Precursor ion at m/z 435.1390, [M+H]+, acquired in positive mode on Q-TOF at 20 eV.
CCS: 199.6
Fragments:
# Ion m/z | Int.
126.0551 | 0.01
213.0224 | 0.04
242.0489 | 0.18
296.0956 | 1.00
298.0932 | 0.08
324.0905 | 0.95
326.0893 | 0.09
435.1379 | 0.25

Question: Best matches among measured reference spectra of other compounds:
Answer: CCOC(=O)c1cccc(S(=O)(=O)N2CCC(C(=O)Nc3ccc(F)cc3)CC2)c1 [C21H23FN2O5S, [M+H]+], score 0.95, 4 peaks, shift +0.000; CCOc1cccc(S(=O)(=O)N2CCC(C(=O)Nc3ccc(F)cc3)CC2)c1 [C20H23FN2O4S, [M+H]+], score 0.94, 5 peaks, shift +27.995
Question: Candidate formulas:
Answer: C21H23FN2O5S (+1.3 ppm), C15H28FO11P (-8.3 ppm), C16H21ClF2N6O4 (+8.4 ppm); 251 CHNOPSFCl formulas within 10 ppm
Question: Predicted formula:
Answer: C21H23FN2O5S
Question: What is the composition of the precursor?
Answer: C21H24FN2O5S+
Question: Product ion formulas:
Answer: 324.0905 C15H18NO5S+; 296.0956 C14H18NO4S+
Question: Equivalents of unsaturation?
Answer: 11
Question: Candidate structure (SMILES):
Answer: COC(=O)Cc1ccc(S(=O)(=O)N2CCC(C(=O)Nc3ccc(F)cc3)CC2)cc1
Question: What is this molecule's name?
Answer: methyl 2-[4-({4-[(4-fluorophenyl)carbamoyl]piperidin-1-yl}sulfonyl)phenyl]acetate
